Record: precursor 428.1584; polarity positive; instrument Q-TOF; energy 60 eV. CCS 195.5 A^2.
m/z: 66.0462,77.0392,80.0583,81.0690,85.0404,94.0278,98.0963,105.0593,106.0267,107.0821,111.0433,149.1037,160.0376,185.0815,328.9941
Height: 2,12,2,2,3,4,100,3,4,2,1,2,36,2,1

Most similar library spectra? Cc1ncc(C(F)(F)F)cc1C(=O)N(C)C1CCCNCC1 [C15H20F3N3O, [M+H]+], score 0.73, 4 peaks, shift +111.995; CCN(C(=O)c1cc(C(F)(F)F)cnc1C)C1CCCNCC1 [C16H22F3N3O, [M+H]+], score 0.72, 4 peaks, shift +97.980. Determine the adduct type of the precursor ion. [M+Na]+. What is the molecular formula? C23H23N3O4. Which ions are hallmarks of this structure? 77.0392 = phenyl. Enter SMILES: CC(C)(C(=O)Nc1ccccc1)N(C(=O)CN1C(=O)c2ccccc2C1=O)C1CC1.
